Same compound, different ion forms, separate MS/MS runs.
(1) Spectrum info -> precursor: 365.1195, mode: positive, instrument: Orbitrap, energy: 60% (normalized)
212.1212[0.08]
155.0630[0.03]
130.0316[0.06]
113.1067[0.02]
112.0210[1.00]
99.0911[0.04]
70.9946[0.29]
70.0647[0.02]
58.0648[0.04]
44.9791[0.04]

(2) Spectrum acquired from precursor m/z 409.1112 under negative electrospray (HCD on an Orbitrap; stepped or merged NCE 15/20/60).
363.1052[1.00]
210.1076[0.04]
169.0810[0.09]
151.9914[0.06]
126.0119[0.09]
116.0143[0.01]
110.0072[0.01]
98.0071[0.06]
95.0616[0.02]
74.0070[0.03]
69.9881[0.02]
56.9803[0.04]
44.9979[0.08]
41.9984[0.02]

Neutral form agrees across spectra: 364.1122 from 365.1195 as [M+H]+, 364.1130 from 409.1112 as [M+HCOO]-.
Top-ranked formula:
C17H21ClN4OS
Peak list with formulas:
from the [M+HCOO]- precursor, 363.1052 C17H20ClN4OS-, 169.0810 C8H13N2S-, 151.9914 C7H3ClNO-, 126.0119 C6H5ClN-, 98.0071 C4H4NS-
Resolved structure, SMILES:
Cc1nc(CN2CCCN(C(=O)Nc3cccc(Cl)c3)CC2)cs1
